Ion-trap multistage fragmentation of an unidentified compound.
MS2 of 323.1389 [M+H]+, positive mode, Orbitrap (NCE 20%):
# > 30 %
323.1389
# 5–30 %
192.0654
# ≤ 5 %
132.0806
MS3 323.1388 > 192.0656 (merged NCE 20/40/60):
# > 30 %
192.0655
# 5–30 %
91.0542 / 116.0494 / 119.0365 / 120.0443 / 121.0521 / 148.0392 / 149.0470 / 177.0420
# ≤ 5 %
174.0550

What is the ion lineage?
C19H19N2O3+ -(C9H9N)-> C10H10NO3+
Q: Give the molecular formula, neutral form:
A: C19H18N2O3
Q: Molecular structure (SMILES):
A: COc1ccc2c(c1OC)C(=O)N1N=C(c3ccc(C)cc3)CC21
Q: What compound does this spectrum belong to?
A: 6,7-dimethoxy-2-(4-methylphenyl)-3,3a-dihydro-8H-pyrazolo[5,1-a]isoindol-8-one
